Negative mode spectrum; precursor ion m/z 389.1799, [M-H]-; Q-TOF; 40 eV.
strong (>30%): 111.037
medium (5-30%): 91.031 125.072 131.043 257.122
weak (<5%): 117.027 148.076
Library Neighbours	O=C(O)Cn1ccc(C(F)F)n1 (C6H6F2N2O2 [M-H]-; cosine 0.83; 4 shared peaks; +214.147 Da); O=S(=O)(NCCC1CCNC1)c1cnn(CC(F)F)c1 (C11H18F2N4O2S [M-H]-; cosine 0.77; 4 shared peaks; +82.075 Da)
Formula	C20H24F2N4O2
Fragments	257.122 C11H15F2N4O-; 148.076 C9H10NO-; 131.043 C5H5F2N2-; 125.072 C6H9N2O-; 111.037 C5H4FN2-
Smiles	O=C(Cn1ccc(C(F)F)n1)NC1CCN(C(=O)CCc2ccccc2)CC1
